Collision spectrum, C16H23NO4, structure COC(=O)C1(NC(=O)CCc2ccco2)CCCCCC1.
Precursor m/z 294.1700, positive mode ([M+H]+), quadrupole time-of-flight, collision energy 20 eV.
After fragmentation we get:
81.034 | 84
95.085 | 30
112.112 | 1000
155.107 | 109
172.134 | 535
234.149 | 681
262.144 | 53
294.170 | 29
Ion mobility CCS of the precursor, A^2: 163.3
